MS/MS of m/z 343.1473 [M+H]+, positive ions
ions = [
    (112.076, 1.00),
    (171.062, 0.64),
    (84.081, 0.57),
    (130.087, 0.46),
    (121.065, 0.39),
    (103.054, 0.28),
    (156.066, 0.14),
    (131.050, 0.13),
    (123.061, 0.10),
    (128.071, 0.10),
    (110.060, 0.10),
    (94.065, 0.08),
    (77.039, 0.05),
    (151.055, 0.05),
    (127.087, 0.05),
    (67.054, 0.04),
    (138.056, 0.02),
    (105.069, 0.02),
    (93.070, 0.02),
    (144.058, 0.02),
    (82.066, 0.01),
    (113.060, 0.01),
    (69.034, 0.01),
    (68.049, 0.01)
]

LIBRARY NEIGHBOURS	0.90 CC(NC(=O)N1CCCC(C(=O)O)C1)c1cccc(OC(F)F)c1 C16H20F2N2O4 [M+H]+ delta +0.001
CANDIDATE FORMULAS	C16H20F2N2O4 (+2.7 ppm), C11H21ClF2N6O2 (+5.2 ppm), C10H21F2N6O3P (+5.7 ppm), C14H28ClFN2S2 (+9.9 ppm); 66 CHNOPSFCl formulas within 10 ppm
FORMULA	C16H20F2N2O4
PRECURSOR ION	C16H21F2N2O4+
SMILES	FC(F)Oc1cccc(C(C)NC(=O)N2CCC(C(=O)O)CC2)c1
INSTRUMENT	Bruker timsTOF Pro 2
COLLISION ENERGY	40 eV
CCS	177.7
